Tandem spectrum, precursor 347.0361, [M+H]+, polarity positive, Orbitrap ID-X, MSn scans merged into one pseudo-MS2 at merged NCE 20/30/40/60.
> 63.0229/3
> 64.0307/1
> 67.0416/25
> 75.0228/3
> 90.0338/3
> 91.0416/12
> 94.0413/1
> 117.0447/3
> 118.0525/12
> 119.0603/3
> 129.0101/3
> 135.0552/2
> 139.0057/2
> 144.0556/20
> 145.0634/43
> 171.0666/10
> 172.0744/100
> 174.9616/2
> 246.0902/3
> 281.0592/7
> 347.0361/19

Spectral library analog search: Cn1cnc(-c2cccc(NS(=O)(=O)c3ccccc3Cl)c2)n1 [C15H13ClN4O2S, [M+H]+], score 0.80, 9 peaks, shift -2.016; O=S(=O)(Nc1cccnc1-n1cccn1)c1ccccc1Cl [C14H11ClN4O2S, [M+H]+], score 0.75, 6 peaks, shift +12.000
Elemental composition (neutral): C15H11ClN4O2S
The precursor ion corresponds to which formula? C15H12ClN4O2S+
Seeing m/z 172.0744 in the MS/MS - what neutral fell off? C6H4ClO2S
Structure, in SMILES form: O=S(=O)(Nc1ccc(-c2cncnc2)cn1)c1cccc(Cl)c1
